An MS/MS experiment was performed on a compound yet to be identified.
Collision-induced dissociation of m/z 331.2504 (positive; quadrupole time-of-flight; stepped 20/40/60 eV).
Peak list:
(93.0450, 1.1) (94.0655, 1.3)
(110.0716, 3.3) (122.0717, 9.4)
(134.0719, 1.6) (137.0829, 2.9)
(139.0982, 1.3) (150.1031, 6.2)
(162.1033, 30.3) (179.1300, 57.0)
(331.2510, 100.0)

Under [M+H]+, neutral M equals 331.2504 - 1.0073 = 330.2431 Da.
Within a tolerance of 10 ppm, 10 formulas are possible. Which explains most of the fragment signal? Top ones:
C16H31FN4O2 +0.1 ppm, 91%
C17H35N2O2P -1.5 ppm, 99%
C18H35ClN2O -2.0 ppm, 98%
C19H30N4O +3.5 ppm, 100%
Candidate C19H30N4O preferred (+3.5 ppm, RDBE 7); candidates such as C17H35N2O2P achieve the same coverage only with more heteroatom kinds.
Going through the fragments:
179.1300 C9H15N4+, loss of C10H16O
162.1033 C9H12N3+, loss of C10H19NO
150.1031 C8H12N3+, loss of C11H19NO
122.0717 C6H8N3+, loss of C13H23NO
110.0716 C5H8N3+, loss of C14H23NO
Substructures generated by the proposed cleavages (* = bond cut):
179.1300 *NCc1nnc(C2CC2)n1C1CC1
162.1033 *Cc1nnc(C2CC2)n1C1CC1
150.1031 *c1nnc(C2CC2)n1C1CC1
Name: N-[(4,5-dicyclopropyl-4H-1,2,4-triazol-3-yl)methyl]-2-(4,4-dimethylcyclohexyl)acetamide; Formula: C19H30N4O; SMILES: CC1(C)CCC(CC(=O)NCc2nnc(C3CC3)n2C2CC2)CC1
